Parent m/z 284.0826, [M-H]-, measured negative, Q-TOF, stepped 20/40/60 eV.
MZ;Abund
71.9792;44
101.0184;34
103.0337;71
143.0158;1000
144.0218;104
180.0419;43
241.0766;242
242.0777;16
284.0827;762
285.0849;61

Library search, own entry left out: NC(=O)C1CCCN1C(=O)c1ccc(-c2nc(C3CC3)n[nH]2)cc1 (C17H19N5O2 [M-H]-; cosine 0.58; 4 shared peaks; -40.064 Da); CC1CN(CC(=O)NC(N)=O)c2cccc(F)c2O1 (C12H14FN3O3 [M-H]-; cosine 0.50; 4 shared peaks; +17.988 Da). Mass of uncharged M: 285.0896. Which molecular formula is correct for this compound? C10H15N5O3S. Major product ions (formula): 241.0766 C9H13N4O2S-; 143.0158 C6H7O2S-; 103.0337 C3H7N2S-; 101.0184 C3H5N2S-. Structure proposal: CCn1c(SC(C)C(=O)N2CCNC2=O)n[nH]c1=O.
